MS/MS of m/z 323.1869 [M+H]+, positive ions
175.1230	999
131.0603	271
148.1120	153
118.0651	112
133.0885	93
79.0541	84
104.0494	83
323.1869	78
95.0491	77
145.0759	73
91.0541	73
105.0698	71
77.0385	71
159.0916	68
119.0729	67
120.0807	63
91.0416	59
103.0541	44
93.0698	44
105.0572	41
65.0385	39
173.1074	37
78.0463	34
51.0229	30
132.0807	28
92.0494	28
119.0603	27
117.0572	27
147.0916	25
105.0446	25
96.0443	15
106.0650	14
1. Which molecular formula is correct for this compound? C19H22N4O
2. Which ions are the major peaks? 175.1230 C11H15N2+, 148.1120 C10H14N+, 131.0603 C8H7N2+
3. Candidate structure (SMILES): CCN(CC)c1ccc(C=Nn2c(C)cc(C)c(C#N)c2=O)cc1
4. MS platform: Orbitrap ID-X, MSn scans merged into one pseudo-MS2
5. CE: merged NCE 15/20/40/60
